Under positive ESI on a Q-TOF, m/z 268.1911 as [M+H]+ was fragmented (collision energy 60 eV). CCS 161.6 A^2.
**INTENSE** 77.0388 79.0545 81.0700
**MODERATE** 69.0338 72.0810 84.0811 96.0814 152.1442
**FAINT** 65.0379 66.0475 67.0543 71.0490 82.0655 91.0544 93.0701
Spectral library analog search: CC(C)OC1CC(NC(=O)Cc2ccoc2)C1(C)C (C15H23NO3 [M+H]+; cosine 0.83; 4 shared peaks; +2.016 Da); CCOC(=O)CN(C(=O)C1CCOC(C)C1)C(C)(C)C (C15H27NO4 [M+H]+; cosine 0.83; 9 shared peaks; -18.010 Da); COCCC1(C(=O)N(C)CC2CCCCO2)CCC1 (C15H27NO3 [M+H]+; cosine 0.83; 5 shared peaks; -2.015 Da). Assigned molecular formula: C15H25NO3. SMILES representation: CC1(C)CN(C(=O)C2CCOC2)CC2(CCCC2)O1.
